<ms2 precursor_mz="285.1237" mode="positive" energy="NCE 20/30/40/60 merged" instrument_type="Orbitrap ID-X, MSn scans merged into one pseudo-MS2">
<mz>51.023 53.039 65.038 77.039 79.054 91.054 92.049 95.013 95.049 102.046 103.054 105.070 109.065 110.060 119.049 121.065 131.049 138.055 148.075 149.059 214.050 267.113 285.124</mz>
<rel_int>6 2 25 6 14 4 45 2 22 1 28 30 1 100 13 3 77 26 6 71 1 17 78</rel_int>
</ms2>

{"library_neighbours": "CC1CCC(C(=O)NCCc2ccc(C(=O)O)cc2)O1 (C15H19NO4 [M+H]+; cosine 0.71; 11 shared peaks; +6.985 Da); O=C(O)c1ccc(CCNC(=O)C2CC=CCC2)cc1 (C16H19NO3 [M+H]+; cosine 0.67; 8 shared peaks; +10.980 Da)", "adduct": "[M+H]+", "neutral_mass": "284.1161", "candidate_formulas": "C7H18FN6O3P (+0.8 ppm), C16H16N2O3 (+1.2 ppm), C13H17FN2O4 (-2.9 ppm), C14H21O4P (-4.7 ppm); 16 CHNOPSFCl formulas within 5 ppm", "formula": "C16H16N2O3", "fragments": "267.113 C16H15N2O2+; 149.059 C9H9O2+; 131.049 C9H7O+; 105.070 C8H9+; 103.054 C8H7+; 95.049 C6H7O+; 92.049 C6H6N+; 79.054 C6H7+", "smiles": "Cc1cccc(C(=O)NCCc2ccc(C(=O)O)cc2)n1"}
